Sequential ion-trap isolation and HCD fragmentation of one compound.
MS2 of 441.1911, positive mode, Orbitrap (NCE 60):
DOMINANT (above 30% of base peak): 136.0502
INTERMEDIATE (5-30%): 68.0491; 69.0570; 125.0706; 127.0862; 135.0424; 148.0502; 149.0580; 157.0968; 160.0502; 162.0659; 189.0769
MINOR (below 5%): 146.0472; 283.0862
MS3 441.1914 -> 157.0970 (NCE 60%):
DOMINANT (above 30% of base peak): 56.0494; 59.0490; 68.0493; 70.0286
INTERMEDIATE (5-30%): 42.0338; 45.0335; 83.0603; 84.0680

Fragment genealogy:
C18H29N6O5S+ -(C11H16N4O3S)-> C7H13N2O2+
adduct: [M+H]+
formula: C18H28N6O5S
smiles: COCCN1CCN(C(=O)Nc2ccc(N3CCN(S(C)(=O)=O)CC3)nc2)CC1=O
